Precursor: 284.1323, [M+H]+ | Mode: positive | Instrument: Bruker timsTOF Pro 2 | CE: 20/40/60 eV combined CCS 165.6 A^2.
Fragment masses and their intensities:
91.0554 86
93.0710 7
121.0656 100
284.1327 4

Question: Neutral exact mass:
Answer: 283.1242
Question: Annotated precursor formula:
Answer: C14H22NO3S+
Question: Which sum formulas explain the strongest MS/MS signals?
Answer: 121.0656 C8H9O+, 93.0710 C7H9+, 91.0554 C7H7+
Question: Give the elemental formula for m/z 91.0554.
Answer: C7H7+
Question: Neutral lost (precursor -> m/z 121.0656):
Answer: C6H13NO2S
Question: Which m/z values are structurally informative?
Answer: 91.0554 = benzyl/tropylium
Question: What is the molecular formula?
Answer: C14H21NO3S
Question: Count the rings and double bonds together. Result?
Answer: 5
Question: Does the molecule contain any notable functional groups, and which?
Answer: methoxy; secondary amine; benzene ring
Question: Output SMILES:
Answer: COc1ccccc1CNCC1CCS(=O)(=O)CC1
